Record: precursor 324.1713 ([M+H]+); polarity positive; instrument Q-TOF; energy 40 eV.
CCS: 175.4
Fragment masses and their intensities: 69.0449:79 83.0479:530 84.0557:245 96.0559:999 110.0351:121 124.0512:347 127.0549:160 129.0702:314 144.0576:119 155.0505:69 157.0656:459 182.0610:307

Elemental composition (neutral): C19H21N3O2
Structure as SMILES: CC(C)Cn1nccc1NC(=O)COc1ccc2ccccc2c1
